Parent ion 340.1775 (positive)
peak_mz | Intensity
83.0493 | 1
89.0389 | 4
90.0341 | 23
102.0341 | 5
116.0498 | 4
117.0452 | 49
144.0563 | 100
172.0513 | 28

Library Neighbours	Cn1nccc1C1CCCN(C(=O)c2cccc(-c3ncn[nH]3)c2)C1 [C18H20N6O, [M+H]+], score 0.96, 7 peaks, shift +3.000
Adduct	[M+H]+
Formula	C18H21N5O2
Fragments	172.0513 C9H6N3O+, 144.0563 C8H6N3+, 116.0498 C8H6N+, 102.0341 C7H4N+, 90.0341 C6H4N+, 89.0389 C7H5+
Groups	amide; benzene ring; pyrrolidine
Smiles	n1cn[nH]c1-c1ccc(C(=O)N2CCC(NC(=O)C3CC3C)C2)cc1
Instrument	Bruker timsTOF Pro 2
Collision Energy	60 eV
Ccs	186.8
